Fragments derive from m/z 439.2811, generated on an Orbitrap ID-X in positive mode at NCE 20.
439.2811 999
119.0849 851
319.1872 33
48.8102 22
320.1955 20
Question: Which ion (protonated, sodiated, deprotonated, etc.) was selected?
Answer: [M+H]+
Question: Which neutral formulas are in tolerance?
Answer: C24H34N6O2 (-1.1 ppm), C21H35FN6O3 (-3.8 ppm), C23H38F4O3 (-4.3 ppm); 35 CHNOPSFCl formulas within 5 ppm
Question: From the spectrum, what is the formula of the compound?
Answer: C24H34N6O2
Question: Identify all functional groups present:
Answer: tertiary amine; benzene ring; piperazine; imidazole; pyrimidine
Question: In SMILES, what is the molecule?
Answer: Cc1ccc(C)c(CN2CCN(c3nc4c(c(=O)[nH]c(=O)n4C)n3CCC(C)C)CC2)c1
